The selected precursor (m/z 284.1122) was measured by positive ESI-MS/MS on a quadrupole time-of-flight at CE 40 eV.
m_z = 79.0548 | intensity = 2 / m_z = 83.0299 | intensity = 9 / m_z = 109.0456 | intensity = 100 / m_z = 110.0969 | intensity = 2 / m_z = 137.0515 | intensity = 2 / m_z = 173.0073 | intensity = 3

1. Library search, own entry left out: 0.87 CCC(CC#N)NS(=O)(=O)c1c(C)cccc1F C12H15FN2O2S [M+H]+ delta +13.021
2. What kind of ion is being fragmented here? [M+H-H2O]+
3. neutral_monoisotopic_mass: 301.1148
4. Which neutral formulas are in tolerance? C14H20FNO3S (+2.3 ppm), C11H18F3NO5 (+5.9 ppm), C17H19NO2S (+6.1 ppm), C9H15N7O5 (+6.7 ppm); 34 CHNOPSFCl formulas within 10 ppm
5. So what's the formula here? C14H20FNO3S
6. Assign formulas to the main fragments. 109.0456 C7H6F+
7. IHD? 5
8. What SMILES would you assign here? Cc1c(F)cccc1S(=O)(=O)N(C)CC1(O)CCCC1
9. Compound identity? 3-fluoro-N-[(1-hydroxycyclopentyl)methyl]-N,2-dimethylbenzene-1-sulfonamide
